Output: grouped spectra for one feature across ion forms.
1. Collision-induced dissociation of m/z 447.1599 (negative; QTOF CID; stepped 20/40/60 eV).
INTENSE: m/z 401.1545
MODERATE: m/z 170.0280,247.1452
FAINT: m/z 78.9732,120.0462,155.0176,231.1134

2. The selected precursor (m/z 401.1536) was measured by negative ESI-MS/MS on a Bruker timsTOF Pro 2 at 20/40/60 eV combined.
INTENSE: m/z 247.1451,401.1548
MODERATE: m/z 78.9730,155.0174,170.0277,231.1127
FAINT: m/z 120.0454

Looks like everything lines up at 402.1617 from 447.1599 as [M+HCOO]-, 402.1609 from 401.1536 as [M-H]- neutral.
Question: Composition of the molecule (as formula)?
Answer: C21H26N2O4S
Question: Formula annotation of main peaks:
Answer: from the [M+HCOO]- precursor, 401.1545 C21H25N2O4S-, 247.1452 C14H19N2O2-, 231.1134 C13H15N2O2-, 170.0280 C7H8NO2S-
Question: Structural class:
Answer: Organoheterocyclic compounds / Piperidines
Question: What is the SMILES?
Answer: COc1ccc(CNC(=O)C2CCN(S(=O)(=O)Cc3ccccc3)CC2)cc1
Question: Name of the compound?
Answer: 1-benzylsulfonyl-N-[(4-methoxyphenyl)methyl]piperidine-4-carboxamide
